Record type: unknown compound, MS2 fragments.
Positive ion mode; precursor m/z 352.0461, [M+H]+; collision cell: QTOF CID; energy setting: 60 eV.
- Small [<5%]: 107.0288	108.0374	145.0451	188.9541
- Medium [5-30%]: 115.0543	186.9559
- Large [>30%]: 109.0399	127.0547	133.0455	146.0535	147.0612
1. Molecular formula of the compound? C15H15BrFN3O
2. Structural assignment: Cc1cc(C(=O)NC2CC(c3ccc(F)c(Br)c3)C2)[nH]n1
